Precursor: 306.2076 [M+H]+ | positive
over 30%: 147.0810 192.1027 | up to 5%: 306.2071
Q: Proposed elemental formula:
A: C18H27NO3
Q: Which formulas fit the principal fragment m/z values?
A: 192.1027 C11H14NO2+, 147.0810 C10H11O+
Q: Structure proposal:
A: Cc1ccc2c(c1)CCC(C(=O)NC(C)(C)C(C)(C)CO)O2
Q: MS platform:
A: Bruker timsTOF Pro 2
Q: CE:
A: 20 eV
Q: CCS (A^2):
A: 175.8
